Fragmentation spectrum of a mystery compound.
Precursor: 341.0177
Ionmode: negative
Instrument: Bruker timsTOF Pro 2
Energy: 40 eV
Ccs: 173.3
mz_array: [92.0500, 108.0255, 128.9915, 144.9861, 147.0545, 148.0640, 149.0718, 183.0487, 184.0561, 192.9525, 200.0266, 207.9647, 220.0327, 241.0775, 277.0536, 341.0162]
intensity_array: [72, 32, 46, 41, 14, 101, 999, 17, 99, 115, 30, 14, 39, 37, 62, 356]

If [M-H]- is correct, the neutral compound is 341.0177 + 1.0073 = 342.0250 Da.
Formula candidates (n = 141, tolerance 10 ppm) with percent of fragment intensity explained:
C10H13F2N2O5PS -0.3 ppm, 98%
C12H11FN4O3S2 -2.0 ppm, 98%
C14H12ClFN2O3S +2.5 ppm, 100%
C14H12ClFN2O3S explains the most fragment signal, so it is taken as the formula (+2.5 ppm, 9 rings plus double bonds).
Reading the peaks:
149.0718 C8H9N2O-, loss of C6H2ClFO2S
148.0640 C8H8N2O-, loss of C6H3ClFO2S
128.9915 C6H3ClF-, loss of C8H8N2O3S
92.0500 C6H6N-, loss of C8H5ClFNO3S
Record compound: 3-(3-chloro-4-fluorobenzenesulfonamido)-N-methylbenzamide [C14H12ClFN2O3S] CNC(=O)c1cccc(NS(=O)(=O)c2ccc(F)c(Cl)c2)c1
